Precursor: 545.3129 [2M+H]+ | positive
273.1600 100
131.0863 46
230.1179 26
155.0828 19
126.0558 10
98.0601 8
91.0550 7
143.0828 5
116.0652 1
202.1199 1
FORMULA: C16H20N2O2
FRAGMENTS: 273.1600 C16H21N2O2+, 230.1179 C14H16NO2+, 131.0863 C10H11+
DIAGNOSTIC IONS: 91.0550 = benzyl/tropylium
GROUPS: amide; lactam; benzene ring
SMILES: CN1CC(C(=O)NCC2CC2c2ccccc2)CC1=O
INSTRUMENT: Bruker timsTOF Pro 2
COLLISION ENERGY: 20/40/60 eV combined
CCS: 228.9
